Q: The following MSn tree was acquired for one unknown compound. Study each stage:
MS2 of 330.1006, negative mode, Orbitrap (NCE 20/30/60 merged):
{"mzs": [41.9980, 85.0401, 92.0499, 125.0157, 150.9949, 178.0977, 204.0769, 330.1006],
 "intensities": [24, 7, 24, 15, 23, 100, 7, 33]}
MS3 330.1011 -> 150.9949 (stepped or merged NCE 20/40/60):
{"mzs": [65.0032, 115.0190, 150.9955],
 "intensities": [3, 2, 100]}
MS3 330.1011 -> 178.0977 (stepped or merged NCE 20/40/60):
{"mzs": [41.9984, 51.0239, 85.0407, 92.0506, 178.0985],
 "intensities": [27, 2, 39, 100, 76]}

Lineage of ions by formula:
C17H17ClN3O2- -(C9H13N3O)-> C8H4ClO-
C17H17ClN3O2- -(C8H5ClO)-> C9H12N3O-
{"adduct": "[M-H]-", "formula": "C17H18ClN3O2", "smiles": "Cc1ccc(C(=O)NCCNC(=O)Cc2ccc(Cl)cc2)cn1", "name": "N-(2-{[(4-chlorophenyl)acetyl]amino}ethyl)-6-methylnicotinamide"}
